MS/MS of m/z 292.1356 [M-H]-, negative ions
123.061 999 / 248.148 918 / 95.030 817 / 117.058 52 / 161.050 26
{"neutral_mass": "293.1427", "formula": "C16H20FNO3", "smiles": "CCc1ccc(F)cc1C(=O)N1CCCCC1CC(=O)O", "name": "2-[1-(2-ethyl-5-fluorobenzoyl)piperidin-2-yl]acetic acid", "instrument": "Bruker timsTOF Pro 2", "collision_energy": "40 eV", "ccs": "171.1"}
